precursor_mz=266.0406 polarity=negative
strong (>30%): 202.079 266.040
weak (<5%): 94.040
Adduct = [M-H]-
Candidate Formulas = C5H9F4N3O5 (+0.2 ppm), C11H10FN3O2S (+0.4 ppm), C9H4F3N7 (-0.6 ppm); 33 CHNOPSFCl formulas within 10 ppm
Formula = C11H10FN3O2S
Rdbe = 8
Smiles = Cc1ccc(S(=O)(=O)Nc2ncccn2)cc1F
Name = 3-fluoro-4-methyl-N-(pyrimidin-2-yl)benzene-1-sulfonamide
Instrument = Bruker timsTOF Pro 2
Collision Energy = 20 eV
Ccs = 165.3
